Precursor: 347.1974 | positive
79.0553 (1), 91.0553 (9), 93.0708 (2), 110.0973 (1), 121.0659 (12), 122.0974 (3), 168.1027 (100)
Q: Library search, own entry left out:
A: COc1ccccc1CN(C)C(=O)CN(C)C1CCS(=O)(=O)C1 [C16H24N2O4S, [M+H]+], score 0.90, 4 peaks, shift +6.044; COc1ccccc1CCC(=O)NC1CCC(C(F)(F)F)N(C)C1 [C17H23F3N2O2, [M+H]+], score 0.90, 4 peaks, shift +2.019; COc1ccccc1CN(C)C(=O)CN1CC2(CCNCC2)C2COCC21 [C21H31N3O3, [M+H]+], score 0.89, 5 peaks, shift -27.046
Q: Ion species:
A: [M+H]+
Q: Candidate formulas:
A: C11H28ClFN6O3 (+1.7 ppm), C19H26N2O4 (+2.5 ppm), C15H30F3O3P (+4.8 ppm), C9H28Cl2N10 (+7.4 ppm), C19H29ClF2O (+7.6 ppm); 39 CHNOPSFCl formulas within 10 ppm
Q: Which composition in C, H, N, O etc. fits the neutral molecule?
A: C19H26N2O4
Q: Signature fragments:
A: 91.0553 = benzyl/tropylium
Q: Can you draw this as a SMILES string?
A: COc1ccccc1CN(C)C(=O)CN1CC2CCCC2(C(=O)O)C1
Q: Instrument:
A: Bruker timsTOF Pro 2
Q: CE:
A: 40 eV
Q: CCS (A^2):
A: 184.0
